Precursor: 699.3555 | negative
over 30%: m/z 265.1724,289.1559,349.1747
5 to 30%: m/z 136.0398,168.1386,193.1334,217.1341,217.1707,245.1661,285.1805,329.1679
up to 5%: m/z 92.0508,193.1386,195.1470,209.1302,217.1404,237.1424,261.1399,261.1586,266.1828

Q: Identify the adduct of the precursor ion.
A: [2M-H]-
Q: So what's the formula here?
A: C16H25F3N2O3
Q: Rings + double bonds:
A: 4
Q: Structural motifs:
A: carboxylic acid; amide; tertiary amine; pyrrolidine; trifluoromethyl
Q: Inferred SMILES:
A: O=C(CN1CC(C(=O)O)C(C(F)(F)F)C1)NCCC1CCCCC1
Q: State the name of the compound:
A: (3S,4S)-1-{[(2-cyclohexylethyl)carbamoyl]methyl}-4-(trifluoromethyl)pyrrolidine-3-carboxylic acid
Q: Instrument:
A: Bruker timsTOF Pro 2
Q: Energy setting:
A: 60 eV
Q: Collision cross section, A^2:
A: 250.7
